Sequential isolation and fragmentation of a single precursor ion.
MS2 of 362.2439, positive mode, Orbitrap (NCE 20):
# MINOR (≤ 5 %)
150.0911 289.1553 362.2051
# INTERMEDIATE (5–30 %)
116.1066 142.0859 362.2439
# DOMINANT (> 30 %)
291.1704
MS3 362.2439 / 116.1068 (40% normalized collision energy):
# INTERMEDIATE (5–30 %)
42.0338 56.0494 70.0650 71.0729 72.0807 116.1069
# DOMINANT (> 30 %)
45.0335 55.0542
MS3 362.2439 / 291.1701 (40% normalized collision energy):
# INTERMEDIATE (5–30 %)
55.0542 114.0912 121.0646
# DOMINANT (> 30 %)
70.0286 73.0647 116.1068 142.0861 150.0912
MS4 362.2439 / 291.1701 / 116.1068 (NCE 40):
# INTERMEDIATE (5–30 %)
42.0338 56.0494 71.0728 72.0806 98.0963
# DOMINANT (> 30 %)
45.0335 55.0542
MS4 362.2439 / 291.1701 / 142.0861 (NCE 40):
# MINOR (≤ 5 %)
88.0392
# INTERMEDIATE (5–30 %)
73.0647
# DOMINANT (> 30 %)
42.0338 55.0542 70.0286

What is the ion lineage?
C20H32N3O3+, minus C14H18N2O2 gives C6H14NO+
C20H32N3O3+, minus C4H9N gives C16H23N2O3+, minus C10H9NO2 gives C6H14NO+
C20H32N3O3+, minus C4H9N gives C16H23N2O3+, minus C9H11NO gives C7H12NO2+
1. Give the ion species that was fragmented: [M+H]+
2. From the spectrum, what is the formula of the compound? C20H31N3O3
3. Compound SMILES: COc1ccc(C(CNC(=O)N2CCOC(C)(C)C2)N2CCCC2)cc1
